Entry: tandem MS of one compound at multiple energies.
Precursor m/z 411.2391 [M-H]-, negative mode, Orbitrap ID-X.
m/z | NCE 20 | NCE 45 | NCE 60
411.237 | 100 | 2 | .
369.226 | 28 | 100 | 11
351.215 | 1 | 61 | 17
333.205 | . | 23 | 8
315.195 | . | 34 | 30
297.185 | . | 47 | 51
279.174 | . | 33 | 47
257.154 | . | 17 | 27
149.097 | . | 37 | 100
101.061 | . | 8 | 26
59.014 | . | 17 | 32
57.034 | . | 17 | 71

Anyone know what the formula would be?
C22H36O7
Best-matching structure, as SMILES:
CC(=O)OC1C2CCC3C(C)(O)C4CC(O)C(C)(C)C4(O)C(O)CC13CC2(C)O
What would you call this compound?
Grayanotoxin i
